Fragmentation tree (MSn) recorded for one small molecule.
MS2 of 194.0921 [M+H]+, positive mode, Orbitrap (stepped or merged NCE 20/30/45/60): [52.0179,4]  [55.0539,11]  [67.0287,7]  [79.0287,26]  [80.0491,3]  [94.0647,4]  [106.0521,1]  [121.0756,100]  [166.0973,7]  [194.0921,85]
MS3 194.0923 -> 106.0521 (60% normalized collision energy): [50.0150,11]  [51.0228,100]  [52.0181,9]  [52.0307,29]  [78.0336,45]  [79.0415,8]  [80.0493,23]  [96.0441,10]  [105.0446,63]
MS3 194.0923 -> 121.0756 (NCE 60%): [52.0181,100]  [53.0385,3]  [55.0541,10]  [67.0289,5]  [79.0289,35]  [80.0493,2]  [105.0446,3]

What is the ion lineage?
C9H12N3O2+ -(C3H6NO2)-> C6H6N2+
formula: C9H11N3O2
smiles: O=C(O)c1cc(N2CCCC2)ncn1
name: 6-(pyrrolidin-1-yl)pyrimidine-4-carboxylic acid
